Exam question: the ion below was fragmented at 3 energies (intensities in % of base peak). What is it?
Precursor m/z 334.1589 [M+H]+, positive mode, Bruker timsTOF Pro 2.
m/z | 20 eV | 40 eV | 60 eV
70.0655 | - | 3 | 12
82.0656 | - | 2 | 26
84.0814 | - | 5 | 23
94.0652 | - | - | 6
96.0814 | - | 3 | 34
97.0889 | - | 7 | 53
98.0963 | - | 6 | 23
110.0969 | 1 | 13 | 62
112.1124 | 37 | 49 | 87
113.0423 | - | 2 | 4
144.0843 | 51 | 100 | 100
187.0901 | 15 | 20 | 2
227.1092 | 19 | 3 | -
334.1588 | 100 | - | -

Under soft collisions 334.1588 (C17H24N3O2S+) leads; under hard collisions 144.0843 (C7H14NS+) leads.
1. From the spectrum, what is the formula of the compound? C17H23N3O2S
2. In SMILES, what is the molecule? Cc1ccc(OCc2nnc(SCC3CCCN(C)C3)o2)cc1
3. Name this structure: 1-methyl-3-[({5-[(4-methylphenoxy)methyl]-1,3,4-oxadiazol-2-yl}sulfanyl)methyl]piperidine
